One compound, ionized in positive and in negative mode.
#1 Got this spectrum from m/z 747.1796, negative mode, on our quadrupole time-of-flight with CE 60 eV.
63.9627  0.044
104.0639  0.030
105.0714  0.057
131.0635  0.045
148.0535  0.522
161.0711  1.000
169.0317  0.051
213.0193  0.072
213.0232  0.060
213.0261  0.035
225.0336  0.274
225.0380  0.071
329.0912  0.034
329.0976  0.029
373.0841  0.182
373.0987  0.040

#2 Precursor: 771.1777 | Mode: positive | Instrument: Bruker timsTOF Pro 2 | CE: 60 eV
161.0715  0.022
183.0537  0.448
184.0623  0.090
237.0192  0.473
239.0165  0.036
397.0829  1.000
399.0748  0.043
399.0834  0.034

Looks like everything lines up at 374.0934 from 747.1796 as [2M-H]-; 374.0942 from 771.1777 as [2M+Na]+ neutral.
FORMULA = C18H18N2O5S
FRAGMENTS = from the [2M+Na]+ precursor, 397.0829 C18H18N2NaO5S+; 237.0192 C9H10NaO4S+; 183.0537 C9H8N2NaO+
SMILES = O=S(=O)(c1cc(C(=O)O)cc(C)c1C)N1CC(=O)N(C)c2ccccc21
NAME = 3,4-dimethyl-5-[(4-methyl-3-oxo-1,2,3,4-tetrahydroquinoxalin-1-yl)sulfonyl]benzoic acid
